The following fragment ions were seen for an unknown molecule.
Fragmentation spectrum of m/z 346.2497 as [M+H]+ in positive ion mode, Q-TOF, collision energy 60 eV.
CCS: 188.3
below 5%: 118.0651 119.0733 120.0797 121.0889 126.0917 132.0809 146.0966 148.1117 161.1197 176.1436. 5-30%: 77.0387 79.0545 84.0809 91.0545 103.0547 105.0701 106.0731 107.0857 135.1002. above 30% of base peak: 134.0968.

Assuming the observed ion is [M+H]+, M is 346.2497 - 1.0073 = 345.2424 Da.
14 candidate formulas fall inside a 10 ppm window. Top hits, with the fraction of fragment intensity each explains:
C13H31N9S +0.3 ppm, 83%
C20H31N3O2 +2.3 ppm, 88%
C13H28FN9O +6.8 ppm, 84%
C15H29F2N7 -8.2 ppm, 83%
C25H31N -9.3 ppm, 87%
Peak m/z 126.0917 is consistent with C7H12NO+, a subformula of C20H31N3O2 but not of C25H31N.
Note: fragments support C20H31N3O2 best. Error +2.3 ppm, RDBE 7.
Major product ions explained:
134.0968 C9H12N+, loss of C11H20N2O2
107.0857 C8H11+, loss of C12H21N3O2
105.0701 C8H9+, loss of C12H23N3O2
84.0809 C5H10N+, loss of C15H22N2O2; tetrahydropyridinium (piperidine type)
77.0387 C6H5+, loss of C14H27N3O2; phenyl
What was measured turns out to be CC(=O)N1CCC(NC(=O)CN(c2cc(C)ccc2C)C(C)C)CC1, i.e. C20H31N3O2.
